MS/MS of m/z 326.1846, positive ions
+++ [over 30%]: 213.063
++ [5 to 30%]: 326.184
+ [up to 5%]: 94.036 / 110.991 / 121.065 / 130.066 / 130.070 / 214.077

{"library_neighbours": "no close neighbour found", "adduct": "[M+Na]+", "formula": "C17H25N3O2", "fragments": "213.063 C10H10N2NaO2+", "smiles": "CC(=O)Nc1cccc(CNC(=O)N(C)CC2CCCC2)c1", "instrument": "Bruker timsTOF Pro 2", "collision_energy": "40 eV", "ccs": "179.7"}
